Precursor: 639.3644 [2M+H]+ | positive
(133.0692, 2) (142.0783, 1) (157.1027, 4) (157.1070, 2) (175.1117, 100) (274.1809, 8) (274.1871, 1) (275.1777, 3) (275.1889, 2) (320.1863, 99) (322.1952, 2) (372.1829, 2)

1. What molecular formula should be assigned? C18H25NO4
2. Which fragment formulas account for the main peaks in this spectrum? 320.1863 C18H26NO4+; 274.1809 C17H24NO2+; 175.1117 C12H15O+
3. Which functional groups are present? carboxylic acid, amide, benzene ring, morpholine
4. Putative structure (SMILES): c1cccc(CC(C)(C)C)c1C(=O)N1CCOC(C)(C(=O)O)C1
5. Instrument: Bruker timsTOF Pro 2
6. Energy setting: 20/40/60 eV combined
7. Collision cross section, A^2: 241.1
